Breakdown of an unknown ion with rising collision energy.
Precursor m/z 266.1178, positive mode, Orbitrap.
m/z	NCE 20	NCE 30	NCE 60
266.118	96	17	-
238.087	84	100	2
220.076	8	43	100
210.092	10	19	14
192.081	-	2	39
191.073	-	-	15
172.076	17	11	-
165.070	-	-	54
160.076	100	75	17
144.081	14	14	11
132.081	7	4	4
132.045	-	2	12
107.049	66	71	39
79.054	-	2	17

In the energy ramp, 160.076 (C10H10NO+) starts as the base peak and 220.076 (C15H10NO+) ends as it.
Adduct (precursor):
[M+H]+
Assign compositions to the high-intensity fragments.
238.087 C15H12NO2+; 220.076 C15H10NO+; 210.092 C14H12NO+; 192.081 C14H10N+; 191.073 C14H9N+; 172.076 C11H10NO+; 165.070 C13H9+; 160.076 C10H10NO+
Which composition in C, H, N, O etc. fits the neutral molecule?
C17H15NO2
Assigned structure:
CCOc1ccccc1C=C1C(=O)Nc2ccccc21
